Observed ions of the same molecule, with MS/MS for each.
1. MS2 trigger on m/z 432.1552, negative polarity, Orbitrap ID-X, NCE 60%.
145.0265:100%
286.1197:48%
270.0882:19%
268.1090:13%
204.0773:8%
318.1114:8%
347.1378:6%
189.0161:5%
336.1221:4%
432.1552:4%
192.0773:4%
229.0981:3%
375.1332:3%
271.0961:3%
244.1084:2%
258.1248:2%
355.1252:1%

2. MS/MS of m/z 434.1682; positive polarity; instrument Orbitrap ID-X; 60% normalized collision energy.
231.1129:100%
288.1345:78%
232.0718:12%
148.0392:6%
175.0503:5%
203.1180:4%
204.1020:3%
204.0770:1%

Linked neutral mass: 433.1625 from 432.1552 as [M-H]-, 433.1609 from 434.1682 as [M+H]+
{"formula": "C22H22F3N3O3", "fragments": "from the [M+H]+ precursor, 288.1345 C15H18N3O3+, 232.0718 C11H10N3O3+, 231.1129 C13H15N2O2+, 175.0503 C9H7N2O2+", "smiles": "C12=C(C(=O)CC(C)(C)C1)C(c1ccc(C(F)(F)F)cc1)c1c(n(C)c(=O)n(C)c1=O)N2"}
